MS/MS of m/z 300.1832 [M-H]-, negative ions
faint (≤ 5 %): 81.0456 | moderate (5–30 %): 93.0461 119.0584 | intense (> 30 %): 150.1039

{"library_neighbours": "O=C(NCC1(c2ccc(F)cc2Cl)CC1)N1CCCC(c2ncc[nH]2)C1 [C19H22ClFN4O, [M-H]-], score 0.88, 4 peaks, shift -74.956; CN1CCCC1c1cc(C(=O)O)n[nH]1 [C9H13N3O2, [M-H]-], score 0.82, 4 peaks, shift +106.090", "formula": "C16H23N5O", "rdbe": "8", "name": "4-(2-methyl-1H-imidazol-1-yl)-1-[3-(1H-pyrazol-5-yl)piperidin-1-yl]butan-1-one", "smiles": "n1(CCCC(=O)N2CCCC(c3ccn[nH]3)C2)ccnc1C", "instrument": "Bruker timsTOF Pro 2", "collision_energy": "40 eV", "ccs": "171.7"}
